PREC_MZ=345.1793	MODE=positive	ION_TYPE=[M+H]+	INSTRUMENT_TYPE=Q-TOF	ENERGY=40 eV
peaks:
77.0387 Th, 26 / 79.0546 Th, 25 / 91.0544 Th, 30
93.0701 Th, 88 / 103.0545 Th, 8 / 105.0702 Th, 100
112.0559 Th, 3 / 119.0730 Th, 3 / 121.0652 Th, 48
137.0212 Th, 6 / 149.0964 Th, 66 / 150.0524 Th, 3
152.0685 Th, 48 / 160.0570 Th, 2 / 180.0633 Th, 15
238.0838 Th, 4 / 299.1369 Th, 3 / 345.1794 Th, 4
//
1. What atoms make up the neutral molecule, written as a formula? C17H23F3N2O2
2. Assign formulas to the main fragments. 152.0685 C6H9F3N+; 149.0964 C10H13O+; 121.0652 C8H9O+; 105.0702 C8H9+; 93.0701 C7H9+
3. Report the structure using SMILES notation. C(=O)(NCc1ccc(COCC)cc1)C1CN(C)CC1C(F)(F)F
